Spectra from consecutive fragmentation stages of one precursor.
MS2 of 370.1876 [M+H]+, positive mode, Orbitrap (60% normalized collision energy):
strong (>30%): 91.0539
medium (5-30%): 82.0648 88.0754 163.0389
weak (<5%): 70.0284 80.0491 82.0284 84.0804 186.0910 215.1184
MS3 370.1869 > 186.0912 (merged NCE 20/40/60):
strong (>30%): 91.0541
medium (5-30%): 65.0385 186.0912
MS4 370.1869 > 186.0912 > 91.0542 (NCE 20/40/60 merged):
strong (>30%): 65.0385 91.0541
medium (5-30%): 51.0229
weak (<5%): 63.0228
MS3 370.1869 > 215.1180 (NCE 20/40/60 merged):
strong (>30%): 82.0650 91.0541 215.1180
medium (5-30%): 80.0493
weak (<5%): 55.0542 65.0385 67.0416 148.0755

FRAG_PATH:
C19H24N5O3+ -(C7H12N4O2)-> C12H12NO+ -(C5H5NO)-> C7H7+
- what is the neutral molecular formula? C19H23N5O3
- SMILES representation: O=C1CC(Cn2cc(C(=O)N3CCOCC3)nn2)CN1Cc1ccccc1
